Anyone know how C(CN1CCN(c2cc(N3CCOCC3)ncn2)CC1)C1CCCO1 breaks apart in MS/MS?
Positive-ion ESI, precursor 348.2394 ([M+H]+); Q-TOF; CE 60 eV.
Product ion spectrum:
strong (>30%): 207.1247 233.1402
medium (5-30%): 136.0841 137.0719 163.0982
weak (<5%): 93.0454 119.0606 149.0845
Ion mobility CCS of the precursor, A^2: 193.3
